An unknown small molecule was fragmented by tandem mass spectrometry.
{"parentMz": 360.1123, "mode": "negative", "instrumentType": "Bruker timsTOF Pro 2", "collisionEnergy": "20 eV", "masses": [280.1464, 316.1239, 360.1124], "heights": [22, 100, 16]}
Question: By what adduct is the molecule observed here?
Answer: [M-H]-
Question: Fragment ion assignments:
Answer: 316.1239 C17H19ClN3O-, 280.1464 C17H18N3O-
Question: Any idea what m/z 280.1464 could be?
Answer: C17H18N3O-
Question: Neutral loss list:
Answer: CO2 (carbon dioxide) to 316.1239
Question: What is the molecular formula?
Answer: C18H20ClN3O3
Question: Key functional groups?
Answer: carboxylic acid; amide; benzene ring; pyrazole; aryl chloride
Question: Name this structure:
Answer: 2-chloro-5-(3-cyclohexyl-1-methyl-1H-pyrazole-4-amido)benzoic acid
Question: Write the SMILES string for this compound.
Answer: Cn1cc(C(=O)Nc2ccc(Cl)c(C(=O)O)c2)c(C2CCCCC2)n1
